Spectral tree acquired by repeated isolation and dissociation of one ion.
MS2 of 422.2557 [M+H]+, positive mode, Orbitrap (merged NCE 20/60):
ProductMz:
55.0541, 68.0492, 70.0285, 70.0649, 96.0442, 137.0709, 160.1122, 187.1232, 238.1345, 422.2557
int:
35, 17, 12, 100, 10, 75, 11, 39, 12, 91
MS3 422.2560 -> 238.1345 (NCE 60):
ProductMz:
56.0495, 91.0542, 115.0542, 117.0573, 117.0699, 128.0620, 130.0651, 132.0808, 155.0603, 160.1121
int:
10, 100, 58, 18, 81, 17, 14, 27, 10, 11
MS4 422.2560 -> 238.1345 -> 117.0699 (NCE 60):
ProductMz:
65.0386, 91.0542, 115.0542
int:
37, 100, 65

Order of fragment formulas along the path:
C24H32N5O2+ -(C9H16N2O2)-> C15H16N3+ -(C6H7N3)-> C9H9+
Question: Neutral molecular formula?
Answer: C24H31N5O2
Question: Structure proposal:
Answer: O=C(NCC1CC1)c1cc(N2CCC(O)C2)nc(N2CCCC(c3ccccc3)C2)n1
